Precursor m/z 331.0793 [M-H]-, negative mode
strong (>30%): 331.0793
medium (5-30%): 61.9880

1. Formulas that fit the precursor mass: C13H20N2O4S2 (+0.4 ppm), C11H20ClF2N2O3P (-0.7 ppm), C15H15F3O5 (-1.8 ppm), C10H21FN2O5S2 (-3.1 ppm); 39 CHNOPSFCl formulas within 5 ppm
2. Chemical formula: C13H20N2O4S2
3. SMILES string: Cc1cc(S(N)(=O)=O)sc1C(=O)N(C)CC1CCCOC1
4. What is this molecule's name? N,3-dimethyl-N-[(oxan-3-yl)methyl]-5-sulfamoylthiophene-2-carboxamide
5. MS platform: Orbitrap ID-X
6. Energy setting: 20% (normalized)
